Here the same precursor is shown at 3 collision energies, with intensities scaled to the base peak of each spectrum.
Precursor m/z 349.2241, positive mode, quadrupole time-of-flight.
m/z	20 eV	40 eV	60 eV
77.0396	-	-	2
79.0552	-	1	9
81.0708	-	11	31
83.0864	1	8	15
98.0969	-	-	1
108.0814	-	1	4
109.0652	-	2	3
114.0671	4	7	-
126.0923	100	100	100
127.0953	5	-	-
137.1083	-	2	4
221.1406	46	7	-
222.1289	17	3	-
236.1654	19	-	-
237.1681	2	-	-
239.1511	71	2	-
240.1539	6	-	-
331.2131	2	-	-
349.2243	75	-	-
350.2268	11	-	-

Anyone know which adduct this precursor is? [M+H]+. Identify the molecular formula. C18H28N4O3. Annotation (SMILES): Cc1nc(CNC(=O)C2CCC(NC(=O)CC3CCCC3)CC2)no1.
